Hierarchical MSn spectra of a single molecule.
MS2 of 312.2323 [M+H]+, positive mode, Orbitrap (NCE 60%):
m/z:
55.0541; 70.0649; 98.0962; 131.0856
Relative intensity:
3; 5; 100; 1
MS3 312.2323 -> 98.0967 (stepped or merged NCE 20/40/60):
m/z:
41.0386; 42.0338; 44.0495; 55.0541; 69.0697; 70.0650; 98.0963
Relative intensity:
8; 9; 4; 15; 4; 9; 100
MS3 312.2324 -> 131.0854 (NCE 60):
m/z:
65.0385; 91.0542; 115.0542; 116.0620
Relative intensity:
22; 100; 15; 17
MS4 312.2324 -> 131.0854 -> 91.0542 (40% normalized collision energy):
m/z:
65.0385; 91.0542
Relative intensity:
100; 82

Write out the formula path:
C21H30NO+ -(C15H18O)-> C6H12N+
C21H30NO+ -(C11H19NO)-> C10H11+ -(C3H4)-> C7H7+
Formula	C21H29NO
Smiles	c1ccccc1C(O)(CCN1CCCCC1)C1CC2C=CC1C2
Name	biperiden
